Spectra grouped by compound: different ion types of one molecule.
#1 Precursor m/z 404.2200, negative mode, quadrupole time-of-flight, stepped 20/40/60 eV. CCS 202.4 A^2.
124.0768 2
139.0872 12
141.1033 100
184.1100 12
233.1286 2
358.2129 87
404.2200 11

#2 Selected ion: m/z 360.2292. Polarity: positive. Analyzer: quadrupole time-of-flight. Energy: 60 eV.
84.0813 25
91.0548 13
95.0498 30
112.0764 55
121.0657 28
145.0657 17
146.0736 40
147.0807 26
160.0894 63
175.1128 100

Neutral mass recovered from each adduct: 359.2218 from 404.2200 as [M+HCOO]-, 359.2219 from 360.2292 as [M+H]+.
Question: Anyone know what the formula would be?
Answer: C20H29N3O3
Question: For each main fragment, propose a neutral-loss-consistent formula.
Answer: from the [M+HCOO]- precursor, 358.2129 C20H28N3O3-, 184.1100 C8H14N3O2-, 141.1033 C7H13N2O-, 139.0872 C7H11N2O-
Question: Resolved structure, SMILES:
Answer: CNC(=O)C1CCCC1NC(=O)NCC1CCCc2cc(OC)ccc21
